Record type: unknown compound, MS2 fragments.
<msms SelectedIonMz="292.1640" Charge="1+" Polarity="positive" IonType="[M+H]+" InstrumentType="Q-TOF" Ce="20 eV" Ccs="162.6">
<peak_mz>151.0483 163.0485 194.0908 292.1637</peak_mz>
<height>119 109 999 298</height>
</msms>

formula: C13H20F3N3O
smiles: CN(Cc1nccn1CC(F)(F)F)C(=O)CC(C)(C)C
